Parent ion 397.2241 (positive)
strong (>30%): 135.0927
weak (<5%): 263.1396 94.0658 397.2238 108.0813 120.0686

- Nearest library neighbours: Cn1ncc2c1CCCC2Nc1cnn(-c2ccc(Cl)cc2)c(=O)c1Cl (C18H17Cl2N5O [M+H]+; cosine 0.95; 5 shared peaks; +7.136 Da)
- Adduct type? [M+H]+
- Neutral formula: C22H28N4O3
- Identify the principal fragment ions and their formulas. 263.1396 C14H19N2O3+; 135.0927 C8H11N2+; 94.0658 C6H8N+
- Annotated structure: Cn1cc2c(n1)CCCC2NC(=O)C1CCN(C(=O)COc2ccccc2)CC1
- Instrument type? Bruker timsTOF Pro 2
- Energy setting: stepped 20/40/60 eV
- Collision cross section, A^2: 183.7
